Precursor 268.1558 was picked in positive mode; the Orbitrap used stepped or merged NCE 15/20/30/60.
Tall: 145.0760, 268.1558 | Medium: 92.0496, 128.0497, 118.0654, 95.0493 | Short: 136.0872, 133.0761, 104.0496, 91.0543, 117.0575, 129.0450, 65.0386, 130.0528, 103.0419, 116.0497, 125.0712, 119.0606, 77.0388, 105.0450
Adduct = [M+H]+
Formula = C15H17N5
Smiles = c1cccc2nc(CNc3nc(C)cc(C)n3)n(C)c12
